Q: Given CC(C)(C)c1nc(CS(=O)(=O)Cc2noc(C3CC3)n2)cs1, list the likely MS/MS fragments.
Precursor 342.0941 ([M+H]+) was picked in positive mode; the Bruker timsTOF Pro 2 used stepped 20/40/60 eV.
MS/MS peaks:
70.9954:4 98.0063:37[C4H4NS+] 112.0220:4 140.0535:6[C7H10NS+] 154.0692:100[C8H12NS+] 220.0467:4[C8H14NO2S2+] 342.0947:94[C14H20N3O3S2+]
CCS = 177.3
